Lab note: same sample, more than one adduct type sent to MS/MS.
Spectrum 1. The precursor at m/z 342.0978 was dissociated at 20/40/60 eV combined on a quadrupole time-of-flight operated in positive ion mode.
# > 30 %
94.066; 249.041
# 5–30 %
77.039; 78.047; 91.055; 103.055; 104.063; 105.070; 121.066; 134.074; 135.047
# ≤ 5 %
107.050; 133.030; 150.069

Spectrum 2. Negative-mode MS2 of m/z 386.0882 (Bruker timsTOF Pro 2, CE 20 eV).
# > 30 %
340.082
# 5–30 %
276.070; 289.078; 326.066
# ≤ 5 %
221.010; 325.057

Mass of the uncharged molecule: 341.0905 from 342.0978 as [M+H]+, 341.0900 from 386.0882 as [M+HCOO]-.
1. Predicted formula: C16H17F2NO3S
2. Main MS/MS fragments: from the [M+H]+ precursor, 249.041 C10H11F2O3S+, 105.070 C8H9+
3. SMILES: COc1cc(C(C)Nc2ccccc2)ccc1S(=O)(=O)C(F)F
